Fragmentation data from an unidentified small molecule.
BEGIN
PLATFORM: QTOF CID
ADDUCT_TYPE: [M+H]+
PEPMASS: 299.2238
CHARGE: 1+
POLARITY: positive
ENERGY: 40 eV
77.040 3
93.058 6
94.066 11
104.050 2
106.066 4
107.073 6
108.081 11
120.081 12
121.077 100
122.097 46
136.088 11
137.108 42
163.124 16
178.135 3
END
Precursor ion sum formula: C18H27N4+. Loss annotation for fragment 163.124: C8H12N2. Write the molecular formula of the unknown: C18H26N4. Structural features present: secondary amine; pyridine; pyrazole. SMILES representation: CCc1ccc(CNC2CCCc3cnn(C(C)C)c32)cn1.
